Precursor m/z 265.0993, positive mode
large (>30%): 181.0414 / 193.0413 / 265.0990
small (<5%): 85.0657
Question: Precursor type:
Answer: [M+H]+
Question: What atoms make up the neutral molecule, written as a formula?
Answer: C13H13FN2O3
Question: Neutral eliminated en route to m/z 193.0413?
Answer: C4H8O
Question: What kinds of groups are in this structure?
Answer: phenol, benzene ring, aryl fluoride
Question: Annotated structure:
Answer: O=c1c2c(F)ccc(O)c2cnn1C1CCOCC1
Question: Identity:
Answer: 8-fluoro-5-hydroxy-2-(oxan-4-yl)-1,2-dihydrophthalazin-1-one
Question: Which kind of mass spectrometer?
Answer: Bruker timsTOF Pro 2
Question: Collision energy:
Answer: 20 eV
